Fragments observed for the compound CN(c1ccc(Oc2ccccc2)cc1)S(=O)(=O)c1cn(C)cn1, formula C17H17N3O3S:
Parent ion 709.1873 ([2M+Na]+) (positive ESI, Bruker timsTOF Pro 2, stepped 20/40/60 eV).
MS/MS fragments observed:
S (above 30% of base peak) | 366.0885 [C17H17N3NaO3S+]
M (5-30%) | 95.0603 105.0426 [C4H6N2Na+]
W (below 5%) | 137.0716 198.0927
